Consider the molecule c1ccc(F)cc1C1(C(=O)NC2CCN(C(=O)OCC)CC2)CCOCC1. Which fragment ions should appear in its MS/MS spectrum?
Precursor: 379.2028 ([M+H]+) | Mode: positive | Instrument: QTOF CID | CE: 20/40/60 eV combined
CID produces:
84.081, Intensität 158
109.045, Intensität 873
123.061, Intensität 271
127.087, Intensität 845
135.061, Intensität 329
146.053, Intensität 209
149.076, Intensität 727
156.102, Intensität 125
161.077, Intensität 407
179.087, Intensität 1000
333.160, Intensität 209
379.203, Intensität 535
